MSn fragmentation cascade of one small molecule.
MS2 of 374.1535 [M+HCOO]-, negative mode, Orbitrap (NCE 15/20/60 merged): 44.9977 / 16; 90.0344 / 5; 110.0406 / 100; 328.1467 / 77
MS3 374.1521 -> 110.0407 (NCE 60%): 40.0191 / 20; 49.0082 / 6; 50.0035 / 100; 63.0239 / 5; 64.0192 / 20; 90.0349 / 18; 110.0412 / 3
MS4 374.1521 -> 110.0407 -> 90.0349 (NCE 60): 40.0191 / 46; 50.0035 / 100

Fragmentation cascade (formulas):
C19H21FN3O4- -(C13H16N2O4)-> C6H5FN- -(FH)-> C6H4N-
{"formula": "C18H20FN3O2", "smiles": "c1(NC(=O)NC2CCN(c3ccccc3OC)C2)cccc(F)c1"}
